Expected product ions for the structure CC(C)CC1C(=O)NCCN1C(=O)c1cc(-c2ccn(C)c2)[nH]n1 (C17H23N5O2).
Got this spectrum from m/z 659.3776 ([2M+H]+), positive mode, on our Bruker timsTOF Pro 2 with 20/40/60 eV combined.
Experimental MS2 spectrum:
above 30% of base peak at m/z 217.109 [C11H13N4O+] / 302.198 [C16H24N5O+] / 330.192 [C17H24N5O2+].
5-30% at m/z 174.066 [C9H8N3O+].
